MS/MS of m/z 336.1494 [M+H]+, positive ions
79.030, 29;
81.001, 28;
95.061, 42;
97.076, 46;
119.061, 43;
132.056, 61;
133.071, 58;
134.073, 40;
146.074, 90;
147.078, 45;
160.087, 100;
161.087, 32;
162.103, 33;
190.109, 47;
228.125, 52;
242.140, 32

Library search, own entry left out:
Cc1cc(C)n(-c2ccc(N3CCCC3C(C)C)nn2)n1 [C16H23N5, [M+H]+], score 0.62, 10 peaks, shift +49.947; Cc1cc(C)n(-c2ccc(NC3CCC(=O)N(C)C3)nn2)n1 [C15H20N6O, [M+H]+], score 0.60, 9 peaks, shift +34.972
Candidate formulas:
C23H17N3 (-0.4 ppm), C15H21N5O2S (+1.6 ppm), C12H19F6N3O (-3.3 ppm), C9H23F2N5O4S (-5.2 ppm); 47 CHNOPSFCl formulas within 10 ppm
What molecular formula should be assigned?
C15H21N5O2S
The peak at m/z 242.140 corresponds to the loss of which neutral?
C2H6O2S
List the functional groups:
sulfone, pyrazole
Annotation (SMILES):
Cc1cc(C)n(-c2ccc(NCC3(CS(C)(=O)=O)CC3)nn2)n1
Which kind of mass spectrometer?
Bruker timsTOF Pro 2
Which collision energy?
60 eV
CCS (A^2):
181.1
